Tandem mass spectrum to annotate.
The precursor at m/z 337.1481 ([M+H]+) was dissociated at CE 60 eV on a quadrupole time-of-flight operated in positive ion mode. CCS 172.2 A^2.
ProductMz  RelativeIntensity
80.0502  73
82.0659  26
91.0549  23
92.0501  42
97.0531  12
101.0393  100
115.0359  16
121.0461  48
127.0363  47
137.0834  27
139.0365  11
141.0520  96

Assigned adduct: [M+H]+. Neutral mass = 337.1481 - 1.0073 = 336.1408 Da.
52 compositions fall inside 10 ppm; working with C16H18F2N4O2 (+3.1 ppm; RDBE 9).
MS2 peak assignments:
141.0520 C8H7F2+, loss of C8H12N4O2
139.0365 C8H5F2+, loss of C8H14N4O2
127.0363 C7H5F2+, loss of C9H14N4O2
115.0359 C6H5F2+, loss of C10H14N4O2
82.0659 C5H8N+, loss of C11H11F2N3O2
Pretty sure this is COC1CN(C(=O)CCc2cccc(F)c2F)CC1c1c[nH]nn1 - formula checks out as C16H18F2N4O2.
